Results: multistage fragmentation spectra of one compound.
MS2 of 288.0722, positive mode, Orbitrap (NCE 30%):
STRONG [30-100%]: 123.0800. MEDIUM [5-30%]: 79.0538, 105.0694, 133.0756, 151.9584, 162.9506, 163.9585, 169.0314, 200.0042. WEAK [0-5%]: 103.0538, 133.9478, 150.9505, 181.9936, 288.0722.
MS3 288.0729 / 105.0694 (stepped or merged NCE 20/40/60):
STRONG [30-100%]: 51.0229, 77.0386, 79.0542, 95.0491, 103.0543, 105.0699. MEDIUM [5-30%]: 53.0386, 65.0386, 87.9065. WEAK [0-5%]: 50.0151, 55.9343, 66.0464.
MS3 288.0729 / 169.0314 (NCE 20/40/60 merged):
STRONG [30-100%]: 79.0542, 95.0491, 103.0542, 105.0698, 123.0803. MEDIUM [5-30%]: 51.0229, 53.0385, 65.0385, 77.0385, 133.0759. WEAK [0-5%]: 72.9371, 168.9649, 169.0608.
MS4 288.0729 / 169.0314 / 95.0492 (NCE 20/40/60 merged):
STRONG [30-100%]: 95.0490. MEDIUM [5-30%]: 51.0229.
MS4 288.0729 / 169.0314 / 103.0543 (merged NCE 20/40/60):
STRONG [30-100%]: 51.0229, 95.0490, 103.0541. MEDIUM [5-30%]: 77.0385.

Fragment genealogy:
C12H18NO3S2+, minus C4H9NO3S2 gives C8H9+
C12H18NO3S2+, minus C4H9NOS gives C8H9O2S+, minus H2O2S gives C8H7+
{"adduct": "[M+H]+", "formula": "C12H17NO3S2", "smiles": "C1CCCS1(=O)=NS(=O)(=O)c1cccc(CC)c1"}
